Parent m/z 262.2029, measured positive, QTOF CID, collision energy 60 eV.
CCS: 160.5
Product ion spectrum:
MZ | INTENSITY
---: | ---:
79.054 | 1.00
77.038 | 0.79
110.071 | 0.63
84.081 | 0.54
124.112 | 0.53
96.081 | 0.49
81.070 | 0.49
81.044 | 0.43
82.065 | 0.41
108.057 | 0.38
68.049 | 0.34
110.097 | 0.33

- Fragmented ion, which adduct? [M+H]+
- What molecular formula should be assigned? C14H23N5
- Structure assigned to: N-[(1-cyclopropylpiperidin-2-yl)methyl]-5,6-dimethyl-1,2,4-triazin-3-amine
- Compound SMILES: Cc1nnc(NCC2CCCCN2C2CC2)nc1C
